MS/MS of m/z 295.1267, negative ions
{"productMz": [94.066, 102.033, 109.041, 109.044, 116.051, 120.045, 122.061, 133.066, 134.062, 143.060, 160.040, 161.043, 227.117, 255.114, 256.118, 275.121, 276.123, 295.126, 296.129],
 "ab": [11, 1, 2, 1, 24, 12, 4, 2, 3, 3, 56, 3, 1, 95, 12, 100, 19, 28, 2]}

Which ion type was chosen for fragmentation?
[M-H]-
Molecular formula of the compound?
C15H18F2N2O2
Identify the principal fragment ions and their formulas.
275.121 C15H16FN2O2-, 255.114 C15H15N2O2-, 160.040 C9H6NO2-
Structure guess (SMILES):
C1(F)(F)CCN(C(=O)CNC(=O)c2ccccc2)CC1C
Which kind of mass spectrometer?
Bruker timsTOF Pro 2
Which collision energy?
stepped 20/40/60 eV
Collision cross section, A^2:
163.8
